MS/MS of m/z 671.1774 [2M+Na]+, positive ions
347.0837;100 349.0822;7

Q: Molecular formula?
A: C15H17FN2O3S
Q: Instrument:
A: Bruker timsTOF Pro 2
Q: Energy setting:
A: 40 eV
Q: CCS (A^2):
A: 230.4
